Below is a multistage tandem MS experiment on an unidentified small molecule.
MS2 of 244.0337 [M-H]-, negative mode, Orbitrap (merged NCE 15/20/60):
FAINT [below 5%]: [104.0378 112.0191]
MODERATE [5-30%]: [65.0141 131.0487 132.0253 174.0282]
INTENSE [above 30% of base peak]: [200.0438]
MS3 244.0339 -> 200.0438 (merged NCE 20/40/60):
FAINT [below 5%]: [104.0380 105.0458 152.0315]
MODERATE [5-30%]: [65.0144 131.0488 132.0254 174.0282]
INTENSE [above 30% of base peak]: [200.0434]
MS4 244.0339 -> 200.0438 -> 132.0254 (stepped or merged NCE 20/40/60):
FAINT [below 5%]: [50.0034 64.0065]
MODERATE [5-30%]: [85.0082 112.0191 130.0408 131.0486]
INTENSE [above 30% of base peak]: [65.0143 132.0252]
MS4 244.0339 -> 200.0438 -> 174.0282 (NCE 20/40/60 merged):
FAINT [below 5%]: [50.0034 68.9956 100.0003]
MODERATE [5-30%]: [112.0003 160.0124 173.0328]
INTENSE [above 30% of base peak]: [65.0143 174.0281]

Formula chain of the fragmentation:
C9H5F3N3O2- -(CO2)-> C8H5F3N3- -(C2H2)-> C6H3F3N3-
- Which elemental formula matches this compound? C9H6F3N3O2
- SMILES: Cc1cc(C(=O)O)n2nc(C(F)(F)F)cc2n1
